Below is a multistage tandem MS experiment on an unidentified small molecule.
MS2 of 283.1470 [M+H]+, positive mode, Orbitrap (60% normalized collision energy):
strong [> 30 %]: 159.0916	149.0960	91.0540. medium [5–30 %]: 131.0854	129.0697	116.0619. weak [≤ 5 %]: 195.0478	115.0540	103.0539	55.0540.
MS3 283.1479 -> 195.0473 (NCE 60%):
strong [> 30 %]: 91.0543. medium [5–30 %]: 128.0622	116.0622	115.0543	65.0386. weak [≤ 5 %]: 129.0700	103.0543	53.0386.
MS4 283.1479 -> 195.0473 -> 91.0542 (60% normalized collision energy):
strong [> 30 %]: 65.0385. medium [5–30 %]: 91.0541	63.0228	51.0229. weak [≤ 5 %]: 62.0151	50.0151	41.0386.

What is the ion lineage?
C14H23N2O2S+ -(C4H12N2)-> C10H11O2S+ -(C3H4O2S)-> C7H7+
FORMULA: C14H22N2O2S
SMILES: CC(N)CCNS(=O)(=O)c1ccc2c(c1)CCCC2
